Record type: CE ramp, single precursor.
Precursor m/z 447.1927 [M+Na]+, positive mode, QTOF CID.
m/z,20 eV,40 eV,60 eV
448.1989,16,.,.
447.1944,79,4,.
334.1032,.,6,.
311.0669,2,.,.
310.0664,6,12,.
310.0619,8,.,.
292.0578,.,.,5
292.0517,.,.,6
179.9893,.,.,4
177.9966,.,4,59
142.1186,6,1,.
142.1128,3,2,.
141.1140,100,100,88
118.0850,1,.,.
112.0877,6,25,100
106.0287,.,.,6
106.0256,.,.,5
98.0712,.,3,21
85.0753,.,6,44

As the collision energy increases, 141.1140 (C8H15NO+) gives way to 112.0877 (C7H12O+) as the dominant ion.
Fragment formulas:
141.1140 C8H15NO+, 112.0877 C7H12O+, 98.0712 C6H10O+
Based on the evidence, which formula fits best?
C21H32N2O5S
Top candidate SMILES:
CC(C)CC(NC(=O)CCc1ccc(S(=O)(=O)N2CCCCCC2)cc1)C(=O)O
Which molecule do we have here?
2-{3-[4-(azepane-1-sulfonyl)phenyl]propanamido}-4-methylpentanoic acid
